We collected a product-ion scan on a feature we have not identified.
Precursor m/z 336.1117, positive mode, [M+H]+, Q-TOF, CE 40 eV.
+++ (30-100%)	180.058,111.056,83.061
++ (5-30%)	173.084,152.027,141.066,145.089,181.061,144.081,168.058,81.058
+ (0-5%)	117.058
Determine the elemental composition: C16H18ClN3O3. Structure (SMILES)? CCc1noc(COCC(=O)N2CCCc3cccc(Cl)c32)n1.
